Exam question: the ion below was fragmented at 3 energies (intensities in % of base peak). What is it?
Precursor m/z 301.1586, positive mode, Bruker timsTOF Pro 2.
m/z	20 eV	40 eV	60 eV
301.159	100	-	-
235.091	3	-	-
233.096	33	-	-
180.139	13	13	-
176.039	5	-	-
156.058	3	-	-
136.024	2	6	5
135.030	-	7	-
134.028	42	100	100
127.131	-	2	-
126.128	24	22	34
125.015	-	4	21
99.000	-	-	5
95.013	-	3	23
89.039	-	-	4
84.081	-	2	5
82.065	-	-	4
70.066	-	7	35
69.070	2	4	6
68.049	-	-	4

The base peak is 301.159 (C14H25N2O3S+) when the collision energy is low and 134.028 (C4H8NO2S+) when it is high.
Which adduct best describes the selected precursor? [M+H]+
MolecularFormula: C14H24N2O3S
What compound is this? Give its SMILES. CC(C1CC1)N(C(=O)CCN1CCCS1(=O)=O)C1CC1
Compound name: N-cyclopropyl-N-(1-cyclopropylethyl)-3-(1,1-dioxo-1lambda6,2-thiazolidin-2-yl)propanamide
